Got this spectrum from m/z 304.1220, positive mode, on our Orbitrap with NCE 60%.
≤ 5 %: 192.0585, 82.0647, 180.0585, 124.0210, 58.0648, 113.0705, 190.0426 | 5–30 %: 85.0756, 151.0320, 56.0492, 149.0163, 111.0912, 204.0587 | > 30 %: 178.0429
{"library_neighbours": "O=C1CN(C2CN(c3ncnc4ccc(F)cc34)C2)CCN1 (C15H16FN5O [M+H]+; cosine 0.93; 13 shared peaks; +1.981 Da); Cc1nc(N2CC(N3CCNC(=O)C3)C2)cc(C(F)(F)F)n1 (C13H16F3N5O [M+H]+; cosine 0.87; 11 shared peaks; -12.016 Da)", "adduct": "[M+H]+", "candidate_formulas": "C11H15F2N5O3 (+1.4 ppm), C14H17N5OS (-2.2 ppm), C9H20F2N3O4P (-4.0 ppm); 16 CHNOPSFCl formulas within 5 ppm", "formula": "C14H17N5OS", "rdbe": "9"}
